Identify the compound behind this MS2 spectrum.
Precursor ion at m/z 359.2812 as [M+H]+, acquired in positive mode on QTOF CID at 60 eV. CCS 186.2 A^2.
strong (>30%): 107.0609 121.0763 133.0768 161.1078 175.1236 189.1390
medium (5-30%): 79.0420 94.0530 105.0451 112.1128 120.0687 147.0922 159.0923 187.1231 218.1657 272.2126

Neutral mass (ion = [M+H]+): 359.2812 - 1.0073 = 358.2739 Da.
Candidates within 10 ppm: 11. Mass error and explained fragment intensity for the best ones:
C18H35FN4O2 -1.3 ppm, 8%
C21H34N4O +1.8 ppm, 100%
C14H31FN10 +6.2 ppm, 34%
Looks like C21H34N4O is the answer: fragments fit, +1.8 ppm, RDBE 7.
Assign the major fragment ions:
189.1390 C12H17N2+, loss of C9H18N2O
161.1078 C10H13N2+, loss of C11H22N2O
133.0768 C8H9N2+, loss of C13H26N2O
121.0763 C7H9N2+, loss of C14H26N2O
107.0609 C6H7N2+, loss of C15H28N2O
Identified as 3-[methyl({2-[1-(pyridin-4-yl)piperidin-4-yl]ethyl})amino]-1-(propan-2-yl)piperidin-2-one (C21H34N4O); SMILES: CC(C)N1CCCC(N(C)CCC2CCN(c3ccncc3)CC2)C1=O
